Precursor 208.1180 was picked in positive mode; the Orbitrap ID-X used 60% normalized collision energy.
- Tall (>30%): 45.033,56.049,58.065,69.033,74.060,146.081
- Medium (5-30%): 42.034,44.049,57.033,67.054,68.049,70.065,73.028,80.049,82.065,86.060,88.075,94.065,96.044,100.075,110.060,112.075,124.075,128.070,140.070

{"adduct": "[M+H]+", "neutral_mass": "207.1107", "formula": "C8H17NO5", "rdbe": "1", "class": "Organoheterocyclic compounds / Piperidines", "np_class": "Alkaloids / Ornithine alkaloids", "name": "Miglitol", "smiles": "OCCN1CC(O)C(O)C(O)C1CO", "reported_from": "Hintonia latiflora"}
